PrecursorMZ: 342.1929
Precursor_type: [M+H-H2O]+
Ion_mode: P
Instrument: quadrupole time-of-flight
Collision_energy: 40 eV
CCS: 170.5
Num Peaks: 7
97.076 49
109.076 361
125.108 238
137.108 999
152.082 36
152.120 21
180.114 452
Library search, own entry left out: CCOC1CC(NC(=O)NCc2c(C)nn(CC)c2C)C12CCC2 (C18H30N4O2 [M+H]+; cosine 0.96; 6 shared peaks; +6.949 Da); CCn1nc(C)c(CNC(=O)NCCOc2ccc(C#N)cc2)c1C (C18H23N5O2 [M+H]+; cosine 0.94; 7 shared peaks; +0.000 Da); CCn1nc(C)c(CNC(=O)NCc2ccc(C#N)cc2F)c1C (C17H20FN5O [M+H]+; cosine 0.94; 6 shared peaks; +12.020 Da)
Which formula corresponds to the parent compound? C18H25N5O3
Notes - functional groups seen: amide, tertiary amine, morpholine, pyrazole
Which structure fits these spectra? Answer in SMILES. CCN1CCOC(CNC(=O)c2cc(C3CC3)on2)C1c1ccnn1C
Identity: 5-cyclopropyl-N-{[(2S,3S)-4-ethyl-3-(1-methyl-1H-pyrazol-5-yl)morpholin-2-yl]methyl}-1,2-oxazole-3-carboxamide
